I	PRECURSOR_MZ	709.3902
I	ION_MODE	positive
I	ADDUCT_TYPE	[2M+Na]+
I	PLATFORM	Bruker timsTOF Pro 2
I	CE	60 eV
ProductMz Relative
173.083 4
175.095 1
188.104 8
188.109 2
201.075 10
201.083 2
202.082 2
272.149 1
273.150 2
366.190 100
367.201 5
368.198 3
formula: C18H25N5O2
fragments: 366.190 C18H25N5NaO2+, 201.075 C8H10N4NaO+, 188.104 C10H15NNaO+
smiles: Cc1nc2n(n1)CCCC2NC(=O)NC(C)C(C)Oc1ccccc1
name: 3-{2-methyl-5H,6H,7H,8H-[1,2,4]triazolo[1,5-a]pyridin-8-yl}-1-(3-phenoxybutan-2-yl)urea
